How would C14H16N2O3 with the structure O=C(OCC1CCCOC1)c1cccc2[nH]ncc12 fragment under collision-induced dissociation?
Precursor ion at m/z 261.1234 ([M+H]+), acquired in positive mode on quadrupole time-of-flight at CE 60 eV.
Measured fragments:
# Abundant (over 30%)
90.0344	92.0500	117.0451 [C7H5N2+]
# Less abundant (5 to 30%)
65.0392 [C5H5+]	102.0345 [C7H4N+]	119.0609 [C7H7N2+]	145.0399 [C8H5N2O+]	163.0502 [C8H7N2O2+]
# Low abundance (up to 5%)
63.0234 [C5H3+]	77.0393 [C6H5+]	79.0549 [C6H7+]	80.0499	145.0513
Collision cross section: 166.2
